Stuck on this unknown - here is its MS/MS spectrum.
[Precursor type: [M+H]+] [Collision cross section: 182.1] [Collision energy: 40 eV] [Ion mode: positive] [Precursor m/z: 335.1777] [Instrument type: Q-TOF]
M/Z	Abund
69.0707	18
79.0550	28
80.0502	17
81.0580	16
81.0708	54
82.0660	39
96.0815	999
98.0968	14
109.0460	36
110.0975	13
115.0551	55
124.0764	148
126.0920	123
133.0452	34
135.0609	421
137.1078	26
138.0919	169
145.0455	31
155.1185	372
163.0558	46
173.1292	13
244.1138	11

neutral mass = 334.1693
precursor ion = C18H24FN2O3+
fragments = 155.1185 C8H15N2O+; 135.0609 C9H8F+; 96.0815 C6H10N+
formula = C18H23FN2O3
rdbe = 8
smiles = CNC(=O)CC1(O)CCCN(C(=O)CC=Cc2ccc(F)cc2)C1
